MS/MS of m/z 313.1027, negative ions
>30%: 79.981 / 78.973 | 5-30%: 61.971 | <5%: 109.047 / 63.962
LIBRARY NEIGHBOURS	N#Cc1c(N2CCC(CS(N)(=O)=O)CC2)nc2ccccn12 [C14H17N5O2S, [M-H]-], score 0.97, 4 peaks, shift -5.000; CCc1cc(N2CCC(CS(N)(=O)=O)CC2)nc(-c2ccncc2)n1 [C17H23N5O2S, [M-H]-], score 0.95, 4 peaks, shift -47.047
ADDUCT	[M-H]-
FORMULA	C14H19FN2O3S
SMILES	Cc1ccc(F)c(C(=O)N2CCCC(CS(N)(=O)=O)C2)c1
INSTRUMENT	Bruker timsTOF Pro 2
COLLISION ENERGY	40 eV
CCS	168.9
